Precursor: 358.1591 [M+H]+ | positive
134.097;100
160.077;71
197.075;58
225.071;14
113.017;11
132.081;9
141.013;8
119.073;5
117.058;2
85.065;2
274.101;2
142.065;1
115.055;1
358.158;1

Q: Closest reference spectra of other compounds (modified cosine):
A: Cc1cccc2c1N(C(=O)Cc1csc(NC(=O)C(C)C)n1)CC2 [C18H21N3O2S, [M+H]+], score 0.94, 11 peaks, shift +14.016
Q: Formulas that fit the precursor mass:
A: C13H29Cl2N5S (-0.7 ppm), C19H23N3O2S (+2.0 ppm), C11H28ClN7S2 (-5.0 ppm), C9H18F3N9O3 (+9.4 ppm); 67 CHNOPSFCl formulas within 10 ppm
Q: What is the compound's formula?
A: C19H23N3O2S
Q: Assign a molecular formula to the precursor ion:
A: C19H24N3O2S+
Q: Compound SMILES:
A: Cc1cccc2c1CCN2C(=O)Cc1csc(NC(=O)C(C)(C)C)n1
Q: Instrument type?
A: Bruker timsTOF Pro 2
Q: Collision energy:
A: 40 eV
Q: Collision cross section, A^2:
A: 195.1
